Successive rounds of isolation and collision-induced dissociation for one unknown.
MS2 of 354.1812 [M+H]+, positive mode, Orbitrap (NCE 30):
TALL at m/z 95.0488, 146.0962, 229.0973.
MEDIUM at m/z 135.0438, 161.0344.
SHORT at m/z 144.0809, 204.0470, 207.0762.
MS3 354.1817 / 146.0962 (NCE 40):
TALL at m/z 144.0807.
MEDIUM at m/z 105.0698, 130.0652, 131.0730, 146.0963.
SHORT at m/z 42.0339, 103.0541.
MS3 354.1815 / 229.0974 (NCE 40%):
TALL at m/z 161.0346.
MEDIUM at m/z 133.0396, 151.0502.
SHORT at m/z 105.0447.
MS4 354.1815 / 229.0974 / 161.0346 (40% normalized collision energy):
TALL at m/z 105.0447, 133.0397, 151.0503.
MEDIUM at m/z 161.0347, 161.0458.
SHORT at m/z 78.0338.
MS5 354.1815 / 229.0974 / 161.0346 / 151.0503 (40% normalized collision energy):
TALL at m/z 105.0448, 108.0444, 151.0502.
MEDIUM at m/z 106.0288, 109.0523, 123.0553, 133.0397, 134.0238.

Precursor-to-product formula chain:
C20H24N3O3+, minus C7H11NO gives C13H13N2O2+, minus C5H8 gives C8H5N2O2+
- What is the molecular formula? C20H23N3O3
- Structure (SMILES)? Cc1ccoc1CN(C)C(=O)c1ccc2c(c1)[nH]c(=O)n2C1CCCC1
